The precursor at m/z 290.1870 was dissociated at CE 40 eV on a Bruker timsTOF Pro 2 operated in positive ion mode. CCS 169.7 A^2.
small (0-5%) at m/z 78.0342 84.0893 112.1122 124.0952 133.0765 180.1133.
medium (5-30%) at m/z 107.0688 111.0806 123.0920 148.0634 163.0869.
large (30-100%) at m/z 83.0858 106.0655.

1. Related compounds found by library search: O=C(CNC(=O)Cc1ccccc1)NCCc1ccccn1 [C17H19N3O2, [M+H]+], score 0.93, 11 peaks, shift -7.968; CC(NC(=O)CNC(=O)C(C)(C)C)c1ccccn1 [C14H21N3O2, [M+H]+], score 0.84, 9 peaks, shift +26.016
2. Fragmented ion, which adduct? [M+H]+
3. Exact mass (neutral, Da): 289.1790
4. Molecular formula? C16H23N3O2
5. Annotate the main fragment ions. 163.0869 C9H11N2O+, 148.0634 C8H8N2O+, 133.0765 C8H9N2+, 123.0920 C7H11N2+, 112.1122 C7H14N+, 111.0806 C7H11O+, 106.0655 C7H8N+, 83.0858 C6H11+
6. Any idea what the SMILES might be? CC(NC(=O)CNC(=O)C1CCCCC1)c1ccccn1
7. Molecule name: 2-(cyclohexylformamido)-N-[1-(pyridin-2-yl)ethyl]acetamide
